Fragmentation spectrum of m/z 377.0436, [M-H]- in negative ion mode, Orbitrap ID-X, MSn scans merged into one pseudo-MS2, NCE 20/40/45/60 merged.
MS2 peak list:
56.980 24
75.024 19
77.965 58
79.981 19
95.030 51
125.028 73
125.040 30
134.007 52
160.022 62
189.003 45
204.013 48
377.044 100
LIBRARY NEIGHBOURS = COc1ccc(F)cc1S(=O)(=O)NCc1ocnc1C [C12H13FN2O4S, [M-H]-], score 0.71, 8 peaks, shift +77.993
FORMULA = C17H15FN2O3S2
PRECURSOR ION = C17H14FN2O3S2-
FRAGMENTS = 204.013 C7H7FNO3S-; 189.003 C7H6FO3S-; 160.022 C9H6NS-; 125.040 C7H6FO-; 95.030 C6H4F-; 79.981 H2NO2S-; 77.965 NO2S-; 75.024 C6H3-
RDBE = 11
SMILES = COc1ccc(F)cc1S(=O)(=O)NCc1cccnc1-c1ccsc1
